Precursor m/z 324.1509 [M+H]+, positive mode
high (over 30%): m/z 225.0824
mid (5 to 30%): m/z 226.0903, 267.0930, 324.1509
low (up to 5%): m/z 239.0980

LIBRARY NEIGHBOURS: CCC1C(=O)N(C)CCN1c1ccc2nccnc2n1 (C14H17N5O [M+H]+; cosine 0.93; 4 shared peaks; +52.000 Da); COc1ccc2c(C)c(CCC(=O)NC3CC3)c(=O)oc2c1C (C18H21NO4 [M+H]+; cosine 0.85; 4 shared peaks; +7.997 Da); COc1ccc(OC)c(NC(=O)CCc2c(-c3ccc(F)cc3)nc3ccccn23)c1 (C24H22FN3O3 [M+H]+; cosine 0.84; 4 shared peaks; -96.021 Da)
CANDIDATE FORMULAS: C13H26ClN3O2S (+0.6 ppm), C19H18FN3O (+0.7 ppm), C11H25N5O2S2 (-4.2 ppm), C17H23FNO2P (-4.4 ppm); 19 CHNOPSFCl formulas within 5 ppm
FORMULA: C19H18FN3O
FRAGMENTS: 267.0930 C16H12FN2O+, 226.0903 C14H11FN2+, 225.0824 C14H10FN2+
GROUPS: amide; benzene ring; pyridine; imidazole; aryl fluoride
SMILES: n12ccccc1nc(-c1ccc(F)cc1)c2CCC(=O)NC1CC1
INSTRUMENT: Orbitrap ID-X
COLLISION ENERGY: NCE 45
